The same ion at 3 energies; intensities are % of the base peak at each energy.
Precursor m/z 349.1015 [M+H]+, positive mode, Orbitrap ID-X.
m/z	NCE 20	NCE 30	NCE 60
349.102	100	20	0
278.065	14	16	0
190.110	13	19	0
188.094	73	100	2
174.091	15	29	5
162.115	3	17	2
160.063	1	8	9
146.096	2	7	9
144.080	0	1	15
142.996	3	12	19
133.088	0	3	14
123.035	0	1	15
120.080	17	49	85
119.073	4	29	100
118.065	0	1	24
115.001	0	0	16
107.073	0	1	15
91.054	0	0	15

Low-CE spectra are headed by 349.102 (C17H18FN2O3S+); high-CE spectra are headed by 119.073 (C8H9N+).
1. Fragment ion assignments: 190.110 C11H14N2O+; 188.094 C11H12N2O+; 174.091 C11H12NO+; 162.115 C10H14N2+; 144.080 C10H10N+; 142.996 C6H4FOS+; 133.088 C9H11N+; 120.080 C8H10N+
2. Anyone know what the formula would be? C17H17FN2O3S
3. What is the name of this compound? 3-FLUORO-N-[1-(4-METHYLPHENYL)-2-OXOPYRROLIDIN-3-YL]BENZENE-1-SULFONAMIDE
4. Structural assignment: c1cc(N2CCC(NS(=O)(=O)c3cccc(F)c3)C2=O)ccc1C
